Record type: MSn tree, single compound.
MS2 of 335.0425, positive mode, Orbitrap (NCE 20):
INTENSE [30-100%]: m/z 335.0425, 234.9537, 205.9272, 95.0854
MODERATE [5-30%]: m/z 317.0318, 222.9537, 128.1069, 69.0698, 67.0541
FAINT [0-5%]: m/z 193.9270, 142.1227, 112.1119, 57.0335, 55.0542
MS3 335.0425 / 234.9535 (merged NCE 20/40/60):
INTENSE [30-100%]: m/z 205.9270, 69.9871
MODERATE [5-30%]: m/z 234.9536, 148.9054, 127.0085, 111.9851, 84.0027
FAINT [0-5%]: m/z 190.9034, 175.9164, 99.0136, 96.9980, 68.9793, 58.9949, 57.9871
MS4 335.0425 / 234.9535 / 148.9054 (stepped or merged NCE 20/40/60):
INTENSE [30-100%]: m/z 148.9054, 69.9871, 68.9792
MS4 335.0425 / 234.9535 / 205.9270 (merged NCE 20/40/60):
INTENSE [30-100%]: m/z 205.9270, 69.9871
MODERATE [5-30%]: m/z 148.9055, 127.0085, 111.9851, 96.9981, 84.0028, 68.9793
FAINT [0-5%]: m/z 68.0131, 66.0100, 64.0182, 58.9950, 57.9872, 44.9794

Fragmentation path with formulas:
C12H20BrN2O2S+, minus C6H12O gives C6H8BrN2OS+, minus CH3N gives C5H5BrNOS+
{"adduct": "[M+H]+", "formula": "C12H19BrN2O2S", "smiles": "COc1nsc(CNCC(CO)CC2CC2)c1Br"}
